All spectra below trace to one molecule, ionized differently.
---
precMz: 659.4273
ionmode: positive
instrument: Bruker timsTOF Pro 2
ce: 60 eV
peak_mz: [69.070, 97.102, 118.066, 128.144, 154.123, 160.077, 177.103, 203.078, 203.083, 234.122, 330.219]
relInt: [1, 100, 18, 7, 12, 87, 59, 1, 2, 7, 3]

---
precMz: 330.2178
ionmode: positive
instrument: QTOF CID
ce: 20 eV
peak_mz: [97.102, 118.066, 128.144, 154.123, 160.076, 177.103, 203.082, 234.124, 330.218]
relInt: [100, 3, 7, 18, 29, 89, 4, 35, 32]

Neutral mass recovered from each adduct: 329.2100 from 659.4273 as [2M+H]+, 329.2105 from 330.2178 as [M+H]+.
Which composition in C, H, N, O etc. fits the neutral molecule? C19H27N3O2. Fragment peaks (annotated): from the [M+H]+ precursor, 234.124 C12H16N3O2+, 177.103 C10H13N2O+, 160.076 C10H10NO+, 154.123 C9H16NO+, 97.102 C7H13+. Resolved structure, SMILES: CN(C(=O)NCC1CC(=O)Nc2ccccc21)C1CCCCCC1.
